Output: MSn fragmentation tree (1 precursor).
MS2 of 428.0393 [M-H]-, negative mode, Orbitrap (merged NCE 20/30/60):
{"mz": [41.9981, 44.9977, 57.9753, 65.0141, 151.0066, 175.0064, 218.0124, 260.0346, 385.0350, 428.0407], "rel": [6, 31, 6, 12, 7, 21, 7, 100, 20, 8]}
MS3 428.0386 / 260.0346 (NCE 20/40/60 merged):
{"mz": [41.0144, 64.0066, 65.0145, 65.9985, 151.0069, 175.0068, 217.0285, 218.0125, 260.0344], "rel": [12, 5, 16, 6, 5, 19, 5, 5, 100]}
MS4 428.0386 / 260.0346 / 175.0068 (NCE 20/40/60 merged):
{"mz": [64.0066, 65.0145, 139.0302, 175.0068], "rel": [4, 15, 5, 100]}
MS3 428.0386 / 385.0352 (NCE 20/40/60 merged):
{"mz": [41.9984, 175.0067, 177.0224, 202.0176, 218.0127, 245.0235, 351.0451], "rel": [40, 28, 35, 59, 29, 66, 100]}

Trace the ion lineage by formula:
C19H12ClFN5O2S-, minus CHNO gives C18H11ClFN4OS-
{"formula": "C19H13ClFN5O2S", "smiles": "NC(=O)C(Sc1nc2c(cnn2-c2cccc(Cl)c2)c(=O)[nH]1)c1ccc(F)cc1"}
